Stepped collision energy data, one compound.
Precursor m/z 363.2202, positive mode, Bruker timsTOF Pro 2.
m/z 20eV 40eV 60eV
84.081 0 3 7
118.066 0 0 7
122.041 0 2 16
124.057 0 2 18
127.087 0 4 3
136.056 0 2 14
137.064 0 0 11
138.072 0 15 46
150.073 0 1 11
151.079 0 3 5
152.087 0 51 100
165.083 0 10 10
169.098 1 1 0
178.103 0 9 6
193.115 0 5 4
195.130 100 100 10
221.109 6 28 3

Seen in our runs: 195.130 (C11H16FN2+) tops the low-energy scan, 152.087 (C9H11FN+) tops the high-energy scan.
1. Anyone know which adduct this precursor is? [M+H]+
2. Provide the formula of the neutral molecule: C19H27FN4O2
3. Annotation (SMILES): CC(=O)N1CCC(NC(=O)N2CCN(c3ccccc3F)CC2C)CC1
